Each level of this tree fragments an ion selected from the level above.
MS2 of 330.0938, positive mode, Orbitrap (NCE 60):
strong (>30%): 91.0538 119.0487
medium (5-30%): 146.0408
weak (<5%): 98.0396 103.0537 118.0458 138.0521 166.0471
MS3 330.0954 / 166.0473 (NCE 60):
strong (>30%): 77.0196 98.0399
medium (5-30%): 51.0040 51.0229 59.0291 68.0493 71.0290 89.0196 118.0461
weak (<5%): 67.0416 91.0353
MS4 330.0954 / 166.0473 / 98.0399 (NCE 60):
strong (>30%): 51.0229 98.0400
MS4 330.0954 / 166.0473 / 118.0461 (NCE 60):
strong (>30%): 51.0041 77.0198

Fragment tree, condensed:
C15H15F3NO4+, minus C9H8O3 gives C6H7F3NO+, minus CHFO gives C5H6F2N+
Question: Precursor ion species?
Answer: [M+H]+
Question: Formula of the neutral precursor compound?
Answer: C15H14F3NO4
Question: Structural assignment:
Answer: O=C(C1COc2ccccc21)N1CCC(C(=O)O)(C(F)(F)F)C1
